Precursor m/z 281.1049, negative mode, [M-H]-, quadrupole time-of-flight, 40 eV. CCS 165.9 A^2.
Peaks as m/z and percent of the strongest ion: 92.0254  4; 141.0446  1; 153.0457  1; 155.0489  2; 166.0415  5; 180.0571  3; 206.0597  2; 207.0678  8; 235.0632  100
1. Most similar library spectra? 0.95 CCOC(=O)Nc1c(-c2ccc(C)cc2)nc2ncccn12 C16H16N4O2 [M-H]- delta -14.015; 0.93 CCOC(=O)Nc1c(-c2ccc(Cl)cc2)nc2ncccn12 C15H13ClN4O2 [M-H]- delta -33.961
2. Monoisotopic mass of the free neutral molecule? 282.1117
3. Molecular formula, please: C15H14N4O2
4. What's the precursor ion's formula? C15H13N4O2-
5. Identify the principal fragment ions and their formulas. 235.0632 C13H7N4O-, 207.0678 C12H7N4-
6. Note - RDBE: 11
7. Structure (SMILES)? CCOC(=O)Nc1c(-c2ccccc2)nc2ncccn12
